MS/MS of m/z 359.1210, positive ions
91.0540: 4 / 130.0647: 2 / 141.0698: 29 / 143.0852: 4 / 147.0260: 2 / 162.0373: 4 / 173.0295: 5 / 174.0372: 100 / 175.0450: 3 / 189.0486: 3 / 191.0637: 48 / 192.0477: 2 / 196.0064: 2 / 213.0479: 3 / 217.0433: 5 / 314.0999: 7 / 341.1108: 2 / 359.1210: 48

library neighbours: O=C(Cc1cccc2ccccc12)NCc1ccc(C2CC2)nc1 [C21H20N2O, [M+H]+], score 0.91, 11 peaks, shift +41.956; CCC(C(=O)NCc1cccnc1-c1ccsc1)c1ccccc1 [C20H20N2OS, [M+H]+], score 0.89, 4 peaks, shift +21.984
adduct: [M+H]+
formula: C22H18N2OS
fragments: 217.0433 C11H9N2OS+, 191.0637 C10H11N2S+, 174.0372 C10H8NS+, 173.0295 C10H7NS+, 141.0698 C11H9+
diagnostic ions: 91.0540 = benzyl/tropylium
groups: amide, benzene ring, pyridine, thiophene
smiles: O=C(Cc1cccc2ccccc12)NCc1cncc(-c2ccsc2)c1
instrument: Orbitrap ID-X
collision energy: NCE 45
